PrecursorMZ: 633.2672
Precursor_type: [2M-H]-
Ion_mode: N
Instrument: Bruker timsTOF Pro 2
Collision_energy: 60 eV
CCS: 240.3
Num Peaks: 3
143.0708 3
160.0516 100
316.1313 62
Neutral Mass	317.1376
Formula	C16H19N3O4
Precursor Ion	C32H37N6O8-
Fragments	316.1313 C16H18N3O4-, 160.0516 C8H6N3O-
Smiles	O=C(NCC(C(=O)O)C1CCOCC1)c1cn2ccccc2n1
